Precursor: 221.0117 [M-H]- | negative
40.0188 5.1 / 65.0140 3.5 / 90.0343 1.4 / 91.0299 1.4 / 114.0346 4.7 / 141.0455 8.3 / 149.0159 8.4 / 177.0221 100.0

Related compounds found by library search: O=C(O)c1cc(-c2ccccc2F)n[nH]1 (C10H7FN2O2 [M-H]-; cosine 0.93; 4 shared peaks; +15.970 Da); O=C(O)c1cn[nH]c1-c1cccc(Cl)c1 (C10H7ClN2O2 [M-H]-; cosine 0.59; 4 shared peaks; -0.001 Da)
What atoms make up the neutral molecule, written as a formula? C10H7ClN2O2
Top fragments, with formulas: 177.0221 C9H6ClN2-; 141.0455 C9H5N2-; 65.0140 C3HN2-
Identify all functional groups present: carboxylic acid; benzene ring; pyrazole; aryl chloride
Connectivity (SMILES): O=C(O)c1cn[nH]c1-c1ccc(Cl)cc1
Instrument: Orbitrap ID-X
CE: NCE 60
